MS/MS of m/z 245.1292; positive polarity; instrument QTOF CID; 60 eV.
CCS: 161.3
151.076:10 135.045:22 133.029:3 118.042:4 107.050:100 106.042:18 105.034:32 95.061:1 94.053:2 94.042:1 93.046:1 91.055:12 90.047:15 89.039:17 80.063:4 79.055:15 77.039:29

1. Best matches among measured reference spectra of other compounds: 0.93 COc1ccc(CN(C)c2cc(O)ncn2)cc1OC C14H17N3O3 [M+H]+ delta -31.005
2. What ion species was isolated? [M+H]+
3. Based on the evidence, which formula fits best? C14H16N2O2
4. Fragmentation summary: 107.050 C7H7O+; 105.034 C7H5O+; 77.039 C6H5+
5. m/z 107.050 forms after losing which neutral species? C7H10N2O
6. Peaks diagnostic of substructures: 107.050 = hydroxybenzyl; 91.055 = benzyl/tropylium; 77.039 = phenyl
7. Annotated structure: COc1ccc(CNc2cccnc2)cc1OC
